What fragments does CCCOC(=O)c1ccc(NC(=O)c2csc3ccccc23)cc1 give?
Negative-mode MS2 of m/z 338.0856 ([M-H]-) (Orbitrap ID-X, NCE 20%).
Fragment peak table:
strong (>30%): 338.086
medium (5-30%): 133.011
weak (<5%): 41.998
